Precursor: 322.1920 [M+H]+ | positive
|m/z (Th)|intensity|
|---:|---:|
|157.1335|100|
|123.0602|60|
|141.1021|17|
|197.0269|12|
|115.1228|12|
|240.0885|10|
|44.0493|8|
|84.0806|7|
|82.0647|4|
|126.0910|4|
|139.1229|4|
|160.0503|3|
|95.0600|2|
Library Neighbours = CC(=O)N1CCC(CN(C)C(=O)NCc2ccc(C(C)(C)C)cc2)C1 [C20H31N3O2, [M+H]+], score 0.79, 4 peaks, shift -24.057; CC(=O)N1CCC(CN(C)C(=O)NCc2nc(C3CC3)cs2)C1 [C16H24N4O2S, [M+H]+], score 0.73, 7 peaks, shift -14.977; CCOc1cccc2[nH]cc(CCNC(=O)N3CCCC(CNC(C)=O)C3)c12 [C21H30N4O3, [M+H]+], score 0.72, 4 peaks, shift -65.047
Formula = C17H24FN3O2
Fragments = 157.1335 C8H17N2O+; 141.1021 C7H13N2O+; 126.0910 C7H12NO+; 123.0602 C8H8F+; 115.1228 C6H15N2+; 84.0806 C5H10N+; 82.0647 C5H8N+; 44.0493 C2H6N+
Smiles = CC(=O)N1CCC(CN(C)C(=O)NCc2ccc(F)c(C)c2)C1
Instrument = Orbitrap ID-X
Collision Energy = 30% (normalized)
